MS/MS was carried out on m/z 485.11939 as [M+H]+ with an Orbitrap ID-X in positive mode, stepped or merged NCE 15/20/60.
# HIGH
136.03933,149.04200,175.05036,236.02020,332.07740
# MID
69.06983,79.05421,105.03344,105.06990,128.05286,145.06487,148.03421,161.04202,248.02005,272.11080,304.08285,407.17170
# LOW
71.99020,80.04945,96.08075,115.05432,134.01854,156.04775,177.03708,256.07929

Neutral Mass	484.1127
Precursor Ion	C24H25N2O5S2+
Fragments	332.07740 C17H18NO2S2+; 236.02020 C11H10NOS2+; 136.03933 C7H6NO2+
Diagnostic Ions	105.03344 = benzoyl
Formula	C24H24N2O5S2
Rdbe	14
Class	Benzenoids > Benzene and substituted derivatives > Benzoic acids and derivatives
Groups	carboxylic acid; amide; lactam; phenol; thioether; benzene ring
Smiles	Cc1ccc(C=C2SC(=S)N(CCCCCC(=O)Nc3ccc(C(=O)O)c(O)c3)C2=O)cc1
